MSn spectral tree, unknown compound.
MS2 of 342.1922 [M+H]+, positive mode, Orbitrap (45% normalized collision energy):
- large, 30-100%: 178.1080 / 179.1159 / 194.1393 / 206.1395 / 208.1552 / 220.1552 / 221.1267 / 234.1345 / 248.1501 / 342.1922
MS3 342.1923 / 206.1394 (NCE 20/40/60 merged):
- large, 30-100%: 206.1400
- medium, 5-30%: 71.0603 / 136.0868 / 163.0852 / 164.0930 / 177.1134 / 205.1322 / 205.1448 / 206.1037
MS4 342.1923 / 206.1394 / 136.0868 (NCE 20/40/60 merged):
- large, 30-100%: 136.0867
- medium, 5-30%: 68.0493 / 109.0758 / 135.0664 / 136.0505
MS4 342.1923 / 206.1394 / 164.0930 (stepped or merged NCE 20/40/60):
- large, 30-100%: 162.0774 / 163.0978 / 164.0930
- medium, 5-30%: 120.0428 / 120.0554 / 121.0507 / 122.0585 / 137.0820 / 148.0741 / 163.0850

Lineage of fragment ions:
C18H24N5O2+, minus C8H8O2 gives C10H16N5+, minus C3H6 gives C7H10N5+
FORMULA: C18H23N5O2
SMILES: CN(C)c1nc(N2CCCC2)ncc1NC(=O)COc1ccccc1
